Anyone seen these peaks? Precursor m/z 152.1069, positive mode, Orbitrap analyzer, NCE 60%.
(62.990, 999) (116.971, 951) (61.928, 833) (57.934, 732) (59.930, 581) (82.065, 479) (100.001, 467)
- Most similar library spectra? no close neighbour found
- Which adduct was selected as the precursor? [M+H-H2O]+
- Neutral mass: 169.1103
- From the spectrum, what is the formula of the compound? C9H15NO2
- Name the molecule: octahydro-1H-indole-6-carboxylic acid
- Inferred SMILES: O=C(O)C1CCC2CCNC2C1
